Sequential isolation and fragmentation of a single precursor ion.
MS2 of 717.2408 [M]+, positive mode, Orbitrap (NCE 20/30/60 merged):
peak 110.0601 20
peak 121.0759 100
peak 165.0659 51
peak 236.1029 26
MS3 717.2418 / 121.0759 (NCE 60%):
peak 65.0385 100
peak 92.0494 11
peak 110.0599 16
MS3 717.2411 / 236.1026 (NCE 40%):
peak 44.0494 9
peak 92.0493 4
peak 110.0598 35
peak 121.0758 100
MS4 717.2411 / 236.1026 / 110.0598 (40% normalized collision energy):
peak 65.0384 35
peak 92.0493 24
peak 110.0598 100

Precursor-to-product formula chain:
C35H35F2N8O5S+, minus C28H26F2N6O5S gives C7H9N2+
FORMULA: C35H35F2N8O5S+
CLASS: Carboxylic acids and derivatives / Amino acids, peptides, and analogues
NAME: Isavuconazonium
SMILES: CNCC(=O)OCc1cccnc1N(C)C(=O)OC(C)[n+]1cnn(CC(O)(c2cc(F)ccc2F)C(C)c2nc(-c3ccc(C#N)cc3)cs2)c1
